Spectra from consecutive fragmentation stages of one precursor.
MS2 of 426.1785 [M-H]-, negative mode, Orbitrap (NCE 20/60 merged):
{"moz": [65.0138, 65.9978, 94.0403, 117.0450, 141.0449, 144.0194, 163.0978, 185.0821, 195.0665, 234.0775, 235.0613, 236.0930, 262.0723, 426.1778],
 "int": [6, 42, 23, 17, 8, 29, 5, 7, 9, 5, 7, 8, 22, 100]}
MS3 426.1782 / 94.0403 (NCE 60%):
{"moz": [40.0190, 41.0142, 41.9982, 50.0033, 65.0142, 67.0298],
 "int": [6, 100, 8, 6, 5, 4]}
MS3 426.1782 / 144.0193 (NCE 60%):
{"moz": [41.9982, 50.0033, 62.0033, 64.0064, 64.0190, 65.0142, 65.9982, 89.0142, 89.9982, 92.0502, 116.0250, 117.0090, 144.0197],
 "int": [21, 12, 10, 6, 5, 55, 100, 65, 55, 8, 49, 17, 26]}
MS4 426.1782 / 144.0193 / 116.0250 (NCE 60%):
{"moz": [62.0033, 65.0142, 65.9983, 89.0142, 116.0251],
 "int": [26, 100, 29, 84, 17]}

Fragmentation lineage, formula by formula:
C22H20N9O-, minus C18H16N6O gives C4H4N3-
C22H20N9O-, minus C15H18N6 gives C7H2N3O-, minus CO gives C6H2N3-
Formula	C22H21N9O
Smiles	O=C(c1cn(-c2cc(Nc3ccccc3)ncn2)cn1)N1CCN(c2ncccn2)CC1
Name	N-PHENYL-6-{4-[4-(PYRIMIDIN-2-YL)PIPERAZINE-1-CARBONYL]-1H-IMIDAZOL-1-YL}PYRIMIDIN-4-AMINE
